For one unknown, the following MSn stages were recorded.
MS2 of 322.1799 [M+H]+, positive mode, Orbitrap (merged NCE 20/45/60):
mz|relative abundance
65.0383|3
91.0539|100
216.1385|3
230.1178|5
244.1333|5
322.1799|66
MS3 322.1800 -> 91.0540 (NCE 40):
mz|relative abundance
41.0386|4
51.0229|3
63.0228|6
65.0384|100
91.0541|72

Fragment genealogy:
C21H24NO2+ -(C14H17NO2)-> C7H7+
Top-ranked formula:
C21H23NO2
Any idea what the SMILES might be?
C(c1ccccc1)N1C(=O)c2cc(OC)ccc2C2CCCCC21
